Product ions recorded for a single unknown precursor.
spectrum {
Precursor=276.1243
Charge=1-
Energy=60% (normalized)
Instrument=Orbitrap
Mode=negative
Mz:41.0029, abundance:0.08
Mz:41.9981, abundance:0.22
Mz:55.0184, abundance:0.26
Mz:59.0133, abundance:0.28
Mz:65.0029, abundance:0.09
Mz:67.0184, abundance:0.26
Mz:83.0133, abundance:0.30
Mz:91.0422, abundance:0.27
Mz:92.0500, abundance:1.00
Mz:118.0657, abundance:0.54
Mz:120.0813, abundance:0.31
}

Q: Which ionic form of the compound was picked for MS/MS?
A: [M-H]-
Q: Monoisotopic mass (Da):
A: 277.1314
Q: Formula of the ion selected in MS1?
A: C15H18NO4-
Q: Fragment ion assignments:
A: 120.0813 C8H10N-; 118.0657 C8H8N-; 92.0500 C6H6N-; 91.0422 C6H5N-; 83.0133 C4H3O2-; 67.0184 C4H3O-; 59.0133 C2H3O2-; 55.0184 C3H3O-
Q: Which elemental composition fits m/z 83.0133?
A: C4H3O2-
Q: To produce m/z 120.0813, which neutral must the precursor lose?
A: C7H8O4
Q: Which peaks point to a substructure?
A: 59.0133 = acetate or sugar cross-ring ion; 41.9981 = cyanate
Q: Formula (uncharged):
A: C15H19NO4
Q: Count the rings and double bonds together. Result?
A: 7
Q: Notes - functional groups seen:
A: carboxylic acid, amide, benzene ring
Q: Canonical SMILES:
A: O=C(Nc1ccc(CCC(=O)O)cc1)C1CC1OCC
